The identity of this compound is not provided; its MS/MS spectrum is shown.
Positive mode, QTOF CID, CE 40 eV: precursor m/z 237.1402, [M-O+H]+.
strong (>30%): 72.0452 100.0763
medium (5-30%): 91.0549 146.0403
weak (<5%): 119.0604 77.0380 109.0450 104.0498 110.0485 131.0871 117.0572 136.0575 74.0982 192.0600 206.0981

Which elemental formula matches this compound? C13H17FN2O2. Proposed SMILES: CC(CNC(=O)NC1CC1)Oc1cccc(F)c1. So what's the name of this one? 3-cyclopropyl-1-[2-(3-fluorophenoxy)propyl]urea.
